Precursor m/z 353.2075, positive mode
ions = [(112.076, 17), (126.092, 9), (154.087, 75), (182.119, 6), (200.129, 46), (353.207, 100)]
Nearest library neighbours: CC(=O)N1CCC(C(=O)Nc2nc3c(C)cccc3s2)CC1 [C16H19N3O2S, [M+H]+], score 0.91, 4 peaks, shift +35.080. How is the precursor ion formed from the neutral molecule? [M+H]+. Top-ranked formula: C18H28N2O5. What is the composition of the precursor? C18H29N2O5+. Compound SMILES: COC(=O)C1CC2C(CCC(C)N2C(=O)C2CCCN(C(C)=O)C2)O1. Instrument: Bruker timsTOF Pro 2. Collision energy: 20 eV. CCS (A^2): 183.8.
